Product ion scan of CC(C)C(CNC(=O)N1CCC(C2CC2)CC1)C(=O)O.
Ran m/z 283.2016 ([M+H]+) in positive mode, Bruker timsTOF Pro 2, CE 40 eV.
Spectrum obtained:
strong (>30%): 152.1076 [C9H14NO+]
medium (5-30%): 81.0705 [C6H9+] 109.1016 [C8H13+] 124.0765 [C7H10NO+] 84.0451 [C4H6NO+] 79.0548 [C6H7+] 96.0819 [C6H10N+] 124.1124 [C8H14N+] 107.0860 [C8H11+]
weak (<5%): 110.0606 [C6H8NO+] 84.0815 [C5H10N+] 95.0859 [C7H11+]
CCS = 171.8
